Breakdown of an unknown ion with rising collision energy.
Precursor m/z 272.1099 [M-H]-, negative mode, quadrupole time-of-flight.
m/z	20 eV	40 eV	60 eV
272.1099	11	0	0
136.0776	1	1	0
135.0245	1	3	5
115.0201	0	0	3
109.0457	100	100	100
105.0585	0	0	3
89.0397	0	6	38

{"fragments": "109.0457 C7H6F-, 89.0397 C7H5-", "formula": "C16H16FNO2", "smiles": "COCc1cccc(NC(=O)Cc2cccc(F)c2)c1", "name": "2-(3-fluorophenyl)-N-[3-(methoxymethyl)phenyl]acetamide"}
